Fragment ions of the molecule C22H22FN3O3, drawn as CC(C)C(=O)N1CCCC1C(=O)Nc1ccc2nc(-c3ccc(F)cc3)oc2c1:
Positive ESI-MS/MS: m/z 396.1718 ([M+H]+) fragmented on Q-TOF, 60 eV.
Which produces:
faint: [106.0297; 108.0450; 122.0408; 184.0566 [C12H7FN+]; 281.1094 [C17H14FN2O+]; 283.0881 [C16H12FN2O2+]]
moderate: [70.0666 [C4H8N+]; 80.0507; 201.0829 [C12H10FN2+]; 213.0589 [C13H8FNO+]; 228.0702 [C13H9FN2O+]; 230.0717; 255.0575 [C14H8FN2O2+]; 299.1203 [C17H16FN2O2+]]
intense: [229.0782 [C13H10FN2O+]]
